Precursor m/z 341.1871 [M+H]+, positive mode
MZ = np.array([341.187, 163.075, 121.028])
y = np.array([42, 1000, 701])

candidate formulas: C17H25FN2O4 (0.0 ppm), C14H30Cl2N4O (+0.5 ppm), C12H26ClFN6O2 (+2.5 ppm), C20H24N2O3 (+3.3 ppm), C12H29ClN6OS (-4.1 ppm); 21 CHNOPSFCl formulas within 5 ppm
formula: C20H24N2O3
fragments: 163.075 C10H11O2+; 121.028 C7H5O2+
groups: amide; aniline nitrogen; benzene ring; morpholine
smiles: CC(C)Oc1ccc(C(=O)Nc2ccccc2N2CCOCC2)cc1
instrument: Orbitrap ID-X
collision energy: NCE 30
